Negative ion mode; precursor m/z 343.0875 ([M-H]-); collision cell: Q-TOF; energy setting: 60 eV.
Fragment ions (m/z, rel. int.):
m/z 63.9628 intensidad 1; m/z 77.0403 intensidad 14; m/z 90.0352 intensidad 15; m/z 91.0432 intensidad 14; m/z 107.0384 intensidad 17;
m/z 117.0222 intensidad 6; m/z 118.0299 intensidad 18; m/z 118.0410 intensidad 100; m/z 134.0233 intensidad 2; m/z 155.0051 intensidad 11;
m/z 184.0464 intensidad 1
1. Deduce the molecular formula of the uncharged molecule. C16H16N4O3S
2. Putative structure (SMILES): CCS(=O)(=O)c1ccc(NC(=O)Cn2nnc3ccccc32)cc1
